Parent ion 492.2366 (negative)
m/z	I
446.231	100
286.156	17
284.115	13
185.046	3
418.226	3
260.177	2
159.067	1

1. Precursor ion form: [M+HCOO]-
2. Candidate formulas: C24H29N7O2 (+0.3 ppm), C15H35ClFN7O5 (+2.6 ppm), C20H37ClF3NO4 (+4.6 ppm); 58 CHNOPSFCl formulas within 5 ppm
3. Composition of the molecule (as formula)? C24H29N7O2
4. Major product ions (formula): 446.231 C24H28N7O2-, 286.156 C16H20N3O2-, 284.115 C14H14N5O2-, 185.046 C9H5N4O-
5. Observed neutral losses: CH2O2 (formic acid from the adduct) to 446.231
6. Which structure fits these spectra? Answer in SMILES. CCCC(NC(=O)Cc1ccc(-n2cnnn2)cc1)C(=O)Nc1cccc(N2CCCC2)c1
7. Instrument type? Orbitrap ID-X
8. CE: NCE 15%
